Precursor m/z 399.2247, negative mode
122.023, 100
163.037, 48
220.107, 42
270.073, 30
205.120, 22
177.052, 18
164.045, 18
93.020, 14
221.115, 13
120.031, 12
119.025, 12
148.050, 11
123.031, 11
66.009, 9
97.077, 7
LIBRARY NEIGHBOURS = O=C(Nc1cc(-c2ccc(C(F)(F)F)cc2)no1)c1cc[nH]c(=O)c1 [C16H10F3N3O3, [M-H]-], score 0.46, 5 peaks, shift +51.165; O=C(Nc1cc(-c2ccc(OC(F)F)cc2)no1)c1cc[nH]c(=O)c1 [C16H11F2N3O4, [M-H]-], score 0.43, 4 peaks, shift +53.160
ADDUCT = [M-H]-
FORMULA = C19H28N8O2
SMILES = CCCCNc1nc(N)c2[nH]c(=O)n(Cc3ccc(OCCN(C)C)nc3)c2n1
INSTRUMENT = Orbitrap ID-X
COLLISION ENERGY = NCE 60%
